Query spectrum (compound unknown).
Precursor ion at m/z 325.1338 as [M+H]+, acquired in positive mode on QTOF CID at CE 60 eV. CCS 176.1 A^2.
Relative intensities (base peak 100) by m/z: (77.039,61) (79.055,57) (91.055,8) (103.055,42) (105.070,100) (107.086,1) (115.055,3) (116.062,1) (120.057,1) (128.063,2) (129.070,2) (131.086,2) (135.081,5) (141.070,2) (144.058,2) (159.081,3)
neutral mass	324.1256
precursor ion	C14H21N4O3S+
formula	C14H20N4O3S
groups	methoxy; benzene ring
smiles	c1cc(Cn2nnc(C(C)(C)S(C)(=O)=O)n2)c(C)c(OC)c1
